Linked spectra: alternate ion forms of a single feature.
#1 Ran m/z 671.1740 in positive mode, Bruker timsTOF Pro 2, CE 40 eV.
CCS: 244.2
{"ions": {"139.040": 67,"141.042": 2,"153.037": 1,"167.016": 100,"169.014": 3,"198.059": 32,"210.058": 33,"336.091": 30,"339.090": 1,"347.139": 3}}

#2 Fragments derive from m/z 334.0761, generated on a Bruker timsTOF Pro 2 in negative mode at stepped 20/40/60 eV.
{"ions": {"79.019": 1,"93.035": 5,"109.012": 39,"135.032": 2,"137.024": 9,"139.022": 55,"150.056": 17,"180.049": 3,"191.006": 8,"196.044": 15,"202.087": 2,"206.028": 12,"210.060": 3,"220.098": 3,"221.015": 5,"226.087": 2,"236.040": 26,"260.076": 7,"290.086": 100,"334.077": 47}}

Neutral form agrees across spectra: 335.0834 from 671.1740 as [2M+H]+, 335.0834 from 334.0761 as [M-H]-.
Formula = C16H17NO5S
Fragments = from the [M-H]- precursor, 290.086 C15H16NO3S-, 236.040 C11H10NO3S-, 150.056 C8H8NO2-, 139.022 C7H7OS-, 109.012 C6H5S-
Smiles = Cc1oc(CN(C)C(=O)c2cc3c(s2)CCOC3)cc1C(=O)O
